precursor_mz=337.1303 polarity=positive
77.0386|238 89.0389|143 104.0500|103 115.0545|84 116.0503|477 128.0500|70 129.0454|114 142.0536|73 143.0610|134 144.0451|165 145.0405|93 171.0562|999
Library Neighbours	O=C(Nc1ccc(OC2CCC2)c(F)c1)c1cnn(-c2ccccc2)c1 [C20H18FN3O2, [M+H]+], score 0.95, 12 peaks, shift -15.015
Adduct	[M+H]+
Formula	C18H16N4O3
Precursor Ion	C18H17N4O3+
Smiles	NC(=O)COc1cccc(NC(=O)c2cnn(-c3ccccc3)c2)c1
Instrument	Bruker timsTOF Pro 2
Collision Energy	60 eV
Ccs	183.6
